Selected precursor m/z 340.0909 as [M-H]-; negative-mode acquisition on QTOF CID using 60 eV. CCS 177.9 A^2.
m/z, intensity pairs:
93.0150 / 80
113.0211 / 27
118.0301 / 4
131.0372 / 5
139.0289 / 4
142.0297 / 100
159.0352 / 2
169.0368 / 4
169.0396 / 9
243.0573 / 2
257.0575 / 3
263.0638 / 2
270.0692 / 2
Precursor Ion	C18H12F2N3O2-
Formula	C18H13F2N3O2
Groups	alcohol, aniline nitrogen, benzene ring, furan, pyrimidine, aryl fluoride
Smiles	OCC(Nc1ncnc2c1oc1ccccc12)c1c(F)cccc1F
